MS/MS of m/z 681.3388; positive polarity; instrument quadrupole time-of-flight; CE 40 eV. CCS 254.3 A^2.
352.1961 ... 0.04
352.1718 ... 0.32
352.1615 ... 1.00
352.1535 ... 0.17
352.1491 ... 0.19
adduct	[2M+Na]+
neutral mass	329.1739
formula	C18H23N3O3
